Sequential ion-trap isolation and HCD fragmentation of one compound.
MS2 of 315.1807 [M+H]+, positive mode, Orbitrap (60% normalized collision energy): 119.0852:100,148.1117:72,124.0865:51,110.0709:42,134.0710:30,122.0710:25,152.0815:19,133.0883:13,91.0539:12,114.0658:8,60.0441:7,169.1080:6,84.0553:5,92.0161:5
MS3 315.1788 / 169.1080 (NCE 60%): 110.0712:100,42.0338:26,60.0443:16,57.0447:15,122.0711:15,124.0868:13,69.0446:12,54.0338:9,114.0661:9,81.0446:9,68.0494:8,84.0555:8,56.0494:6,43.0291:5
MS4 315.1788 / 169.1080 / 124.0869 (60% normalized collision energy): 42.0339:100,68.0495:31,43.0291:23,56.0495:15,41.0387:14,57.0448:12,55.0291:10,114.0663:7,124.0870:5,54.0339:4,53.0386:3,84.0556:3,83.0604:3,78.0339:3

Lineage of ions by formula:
C17H23N4O2+, minus C10H10O gives C7H13N4O+, minus CH3NO gives C6H10N3+
formula: C17H22N4O2
smiles: Cc1nc(C2COCC2NC(=O)Cc2ccc(C)c(C)c2)n[nH]1
